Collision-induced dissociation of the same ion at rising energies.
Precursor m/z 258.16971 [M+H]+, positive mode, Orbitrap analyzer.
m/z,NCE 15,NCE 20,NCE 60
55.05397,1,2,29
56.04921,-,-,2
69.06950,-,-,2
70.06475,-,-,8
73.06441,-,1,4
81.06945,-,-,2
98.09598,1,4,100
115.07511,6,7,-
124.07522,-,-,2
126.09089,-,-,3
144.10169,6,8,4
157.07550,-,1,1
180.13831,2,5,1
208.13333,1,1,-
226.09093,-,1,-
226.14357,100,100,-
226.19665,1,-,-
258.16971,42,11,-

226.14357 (C12H20NO3+) dominates at low energy and 98.09598 (C6H12N+) at high energy.
Fragment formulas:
226.14357 C12H20NO3+, 98.09598 C6H12N+, 55.05397 C4H7+
Which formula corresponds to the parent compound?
C13H23NO4
Best-matching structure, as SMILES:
COC(C)CCC(=O)N1CCCC(C)(C(=O)O)C1
